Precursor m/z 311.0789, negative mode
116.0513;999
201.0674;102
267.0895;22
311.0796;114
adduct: [M-H]-
formula: C15H12N4O4
fragments: 201.0674 C11H9N2O2-
smiles: COC(=O)c1cc(C(=O)Nc2ccon2)n(-c2ccccc2)n1
instrument: Bruker timsTOF Pro 2
collision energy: 20/40/60 eV combined
ccs: 176.5
